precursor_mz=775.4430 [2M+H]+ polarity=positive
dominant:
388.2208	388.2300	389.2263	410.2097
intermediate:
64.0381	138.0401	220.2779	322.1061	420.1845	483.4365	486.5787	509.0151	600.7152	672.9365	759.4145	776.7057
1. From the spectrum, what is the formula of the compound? C22H25N7
2. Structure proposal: n1cccc(-c2nc3c(c(N4CCCC(c5nncn5C5CC5)C4)n2)CCC3)c1
3. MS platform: Bruker timsTOF Pro 2
4. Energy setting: 40 eV
5. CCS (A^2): 256.9
